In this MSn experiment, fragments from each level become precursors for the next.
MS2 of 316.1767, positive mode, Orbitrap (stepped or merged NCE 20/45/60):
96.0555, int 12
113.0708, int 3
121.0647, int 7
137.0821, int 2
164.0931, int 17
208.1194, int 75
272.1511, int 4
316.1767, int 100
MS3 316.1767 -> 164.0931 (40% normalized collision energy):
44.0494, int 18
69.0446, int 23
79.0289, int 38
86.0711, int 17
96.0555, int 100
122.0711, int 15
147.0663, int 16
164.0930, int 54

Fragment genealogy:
C16H22N5O2+ -(C9H12O2)-> C7H10N5+
Precursor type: [M+H]+
Empirical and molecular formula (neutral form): C16H21N5O2
Putative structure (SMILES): COc1ccc(Cc2c(N)nc(N3CCOCC3)nc2N)cc1
